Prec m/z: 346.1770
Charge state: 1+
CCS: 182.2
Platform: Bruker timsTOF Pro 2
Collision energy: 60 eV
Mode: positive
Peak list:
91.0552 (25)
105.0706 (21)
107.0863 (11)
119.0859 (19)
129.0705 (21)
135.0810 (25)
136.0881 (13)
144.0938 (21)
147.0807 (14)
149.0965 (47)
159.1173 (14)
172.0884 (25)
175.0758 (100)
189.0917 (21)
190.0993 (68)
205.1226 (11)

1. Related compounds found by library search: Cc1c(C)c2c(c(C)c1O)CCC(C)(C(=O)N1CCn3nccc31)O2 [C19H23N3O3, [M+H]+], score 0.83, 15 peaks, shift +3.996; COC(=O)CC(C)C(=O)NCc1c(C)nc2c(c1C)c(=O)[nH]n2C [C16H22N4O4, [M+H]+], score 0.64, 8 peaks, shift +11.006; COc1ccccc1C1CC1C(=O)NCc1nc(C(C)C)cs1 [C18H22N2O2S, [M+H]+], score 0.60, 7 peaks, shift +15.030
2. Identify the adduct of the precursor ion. [M+H]+
3. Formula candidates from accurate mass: C18H23N3O4 (+2.5 ppm), C13H29FNO6P (-5.6 ppm), C13H29F2N3OS2 (-6.6 ppm), C15H25ClFN5O (-10.0 ppm); 48 CHNOPSFCl formulas within 10 ppm
4. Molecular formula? C18H23N3O4
5. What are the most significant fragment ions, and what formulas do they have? 189.0917 C12H13O2+, 175.0758 C11H11O2+, 149.0965 C10H13O+, 144.0938 C11H12+, 135.0810 C9H11O+, 129.0705 C10H9+, 105.0706 C8H9+, 91.0552 C7H7+
6. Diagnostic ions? 91.0552 = benzyl/tropylium
7. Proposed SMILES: COc1cn[nH]c1NC(=O)C1(C)CCc2c(C)c(O)c(C)c(C)c2O1
